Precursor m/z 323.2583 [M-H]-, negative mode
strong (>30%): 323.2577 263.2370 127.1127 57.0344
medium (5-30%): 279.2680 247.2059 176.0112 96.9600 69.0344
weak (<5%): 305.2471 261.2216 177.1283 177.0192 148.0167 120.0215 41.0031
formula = C20H36O3
precursor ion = C20H35O3-
fragments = 279.2680 C19H35O-; 263.2370 C18H31O-; 261.2216 C18H29O-; 247.2059 C17H27O-; 127.1127 C8H15O-; 69.0344 C4H5O-; 57.0344 C3H5O-; 41.0031 C2HO-
rdbe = 3
groups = carboxylic acid; alcohol
name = Labdanolic acid
smiles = CC(CCC1C(C)(O)CCC2C(C)(C)CCCC21C)CC(=O)O
instrument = Orbitrap ID-X
collision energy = NCE 60
